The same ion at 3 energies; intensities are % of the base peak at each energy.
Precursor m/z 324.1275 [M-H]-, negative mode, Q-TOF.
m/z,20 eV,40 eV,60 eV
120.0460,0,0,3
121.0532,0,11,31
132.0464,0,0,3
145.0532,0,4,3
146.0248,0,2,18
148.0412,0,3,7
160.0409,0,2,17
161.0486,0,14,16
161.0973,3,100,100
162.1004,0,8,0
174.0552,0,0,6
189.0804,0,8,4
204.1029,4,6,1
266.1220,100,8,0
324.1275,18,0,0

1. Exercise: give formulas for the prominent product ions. 266.1220 C14H20NO2S-; 161.0486 C9H7NO2-; 160.0409 C9H6NO2-; 146.0248 C8H4NO2-; 121.0532 C7H7NO-
2. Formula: C16H23NO4S
3. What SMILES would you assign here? CCSC(C(=O)Nc1ccc(OCC(=O)O)cc1C)C(C)C
